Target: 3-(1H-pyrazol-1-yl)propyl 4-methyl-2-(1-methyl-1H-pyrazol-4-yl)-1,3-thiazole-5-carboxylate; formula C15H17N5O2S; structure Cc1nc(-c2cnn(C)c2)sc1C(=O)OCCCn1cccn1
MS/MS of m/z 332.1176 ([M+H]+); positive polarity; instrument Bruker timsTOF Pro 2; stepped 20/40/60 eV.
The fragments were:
+++ (> 30 %): 109.077 [C6H9N2+] | ++ (5–30 %): 206.039 [C9H8N3OS+]	81.045 [C4H5N2+] | + (≤ 5 %): 180.059 [C8H10N3S+]	178.044 [C8H8N3S+]
CCS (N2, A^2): 176.2
